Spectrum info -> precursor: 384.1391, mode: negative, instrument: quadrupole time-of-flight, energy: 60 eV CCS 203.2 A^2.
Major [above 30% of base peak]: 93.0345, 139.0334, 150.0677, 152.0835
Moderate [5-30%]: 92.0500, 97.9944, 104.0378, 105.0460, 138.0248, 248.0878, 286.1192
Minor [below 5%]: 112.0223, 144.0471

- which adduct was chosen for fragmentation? [M-H]-
- neutral_monoisotopic_mass: 385.1460
- Best-fit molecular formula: C20H23N3O3S
- Can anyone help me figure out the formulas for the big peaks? 248.0878 C12H14N3OS-, 139.0334 C6H7N2S-, 105.0460 C6H5N2-, 97.9944 C3H2N2S-, 93.0345 C6H5O-, 92.0500 C6H6N-
- Known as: N-(4-cyclopropyl-1,3-thiazol-2-yl)-1-(2-phenoxyacetyl)piperidine-4-carboxamide
- Resolved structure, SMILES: O=C(Nc1nc(C2CC2)cs1)C1CCN(C(=O)COc2ccccc2)CC1
